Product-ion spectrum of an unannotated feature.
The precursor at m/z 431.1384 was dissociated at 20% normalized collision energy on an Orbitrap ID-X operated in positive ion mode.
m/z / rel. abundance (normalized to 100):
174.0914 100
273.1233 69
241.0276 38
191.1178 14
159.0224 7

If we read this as [M+H]+, the neutral should be 431.1384 - 1.0073 = 430.1311 Da.
We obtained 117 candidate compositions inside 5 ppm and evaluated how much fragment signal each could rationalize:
C20H22N4O5S +0.1 ppm, 100%
C18H16F2N8O3 -0.5 ppm, 100%
C23H19ClN6O +0.6 ppm, 100%
C28H18N2O3 -1.4 ppm, 100%
Product-ion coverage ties C20H22N4O5S with C28H18N2O3; formula assigned as C20H22N4O5S (+0.1 ppm, RDBE 12).
Product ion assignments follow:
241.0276 C9H9N2O4S+, loss of C11H14N2O
191.1178 C11H15N2O+, loss of C9H8N2O4S
174.0914 C11H12NO+, loss of C9H11N3O4S
Answer: EiM08-26631; C20H22N4O5S; COc1ccc2[nH]cc(CCNC(=O)c3sc(NC(=O)CCC(=O)O)nc3C)c2c1
